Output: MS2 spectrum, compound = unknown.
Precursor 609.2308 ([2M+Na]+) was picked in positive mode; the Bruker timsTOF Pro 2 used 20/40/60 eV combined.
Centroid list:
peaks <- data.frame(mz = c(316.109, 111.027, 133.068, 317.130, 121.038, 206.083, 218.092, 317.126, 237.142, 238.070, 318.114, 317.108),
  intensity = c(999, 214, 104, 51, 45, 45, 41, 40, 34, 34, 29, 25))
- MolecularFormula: C14H19N3O2S
- Tentative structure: Cc1cc(NC(=O)C(C)N(C)Cc2ccc(C)s2)on1
- Identity: N-(3-methyl-1,2-oxazol-5-yl)-2-{methyl[(5-methylthiophen-2-yl)methyl]amino}propanamide
